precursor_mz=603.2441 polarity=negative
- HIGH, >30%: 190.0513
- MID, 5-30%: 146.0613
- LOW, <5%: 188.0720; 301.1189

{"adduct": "[2M-H]-", "formula": "C16H18N2O4", "fragments": "301.1189 C16H17N2O4-; 190.0513 C10H8NO3-; 146.0613 C9H8NO-", "smiles": "CC(C)c1cc(C(=O)Nc2cccc(CCC(=O)O)c2)on1", "name": "3-{3-[3-(propan-2-yl)-1,2-oxazole-5-amido]phenyl}propanoic acid", "instrument": "Bruker timsTOF Pro 2", "collision_energy": "60 eV", "ccs": "233.6"}
